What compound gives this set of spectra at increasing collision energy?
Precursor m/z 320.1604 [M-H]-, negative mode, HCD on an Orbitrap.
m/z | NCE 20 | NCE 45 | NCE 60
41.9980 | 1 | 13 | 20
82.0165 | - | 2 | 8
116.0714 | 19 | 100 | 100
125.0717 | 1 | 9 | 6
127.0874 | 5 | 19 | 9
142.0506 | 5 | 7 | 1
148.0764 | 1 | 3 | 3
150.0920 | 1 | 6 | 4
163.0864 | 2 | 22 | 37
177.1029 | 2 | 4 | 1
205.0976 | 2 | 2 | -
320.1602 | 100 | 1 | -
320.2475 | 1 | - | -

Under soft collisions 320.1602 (C16H22N3O4-) leads; under hard collisions 116.0714 (C5H10NO2-) leads.
1. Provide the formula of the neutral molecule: C16H23N3O4
2. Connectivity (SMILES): CC(C)C(NC(=O)Cn1nc2c(cc1=O)CCCCC2)C(=O)O
